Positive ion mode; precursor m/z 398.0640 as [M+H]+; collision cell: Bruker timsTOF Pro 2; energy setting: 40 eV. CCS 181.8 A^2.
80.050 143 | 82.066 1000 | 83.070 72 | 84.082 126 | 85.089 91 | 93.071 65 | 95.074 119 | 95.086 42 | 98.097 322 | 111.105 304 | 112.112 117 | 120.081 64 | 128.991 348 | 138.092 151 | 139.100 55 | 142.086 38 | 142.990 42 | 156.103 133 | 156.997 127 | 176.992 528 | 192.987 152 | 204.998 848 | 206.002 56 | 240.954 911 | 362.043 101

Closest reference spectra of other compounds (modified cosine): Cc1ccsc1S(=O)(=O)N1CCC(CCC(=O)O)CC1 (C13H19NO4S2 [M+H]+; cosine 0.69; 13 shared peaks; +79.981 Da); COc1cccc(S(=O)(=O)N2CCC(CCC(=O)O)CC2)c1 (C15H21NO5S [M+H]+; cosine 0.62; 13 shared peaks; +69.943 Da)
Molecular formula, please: C15H18ClF2NO5S
What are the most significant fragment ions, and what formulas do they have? 240.954 C7H4ClF2O3S+, 176.992 C7H4ClF2O+, 111.105 C7H13N+, 98.097 C6H12N+, 82.066 C5H8N+
Detected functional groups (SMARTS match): carboxylic acid; sulfonamide; benzene ring; piperidine; aryl chloride
Deduced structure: O=C(O)CCC1CCN(S(=O)(=O)c2ccc(OC(F)F)c(Cl)c2)CC1
